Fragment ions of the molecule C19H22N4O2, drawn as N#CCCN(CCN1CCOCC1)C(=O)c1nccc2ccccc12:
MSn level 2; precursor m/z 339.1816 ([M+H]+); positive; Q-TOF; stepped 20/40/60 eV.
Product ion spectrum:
Peak m/z;intensity
114.092;4
128.050;55
155.061;15
156.045;2
156.071;3
169.077;3
183.092;7
199.087;30
212.095;3
252.114;100
339.182;25
Collision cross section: 180.1
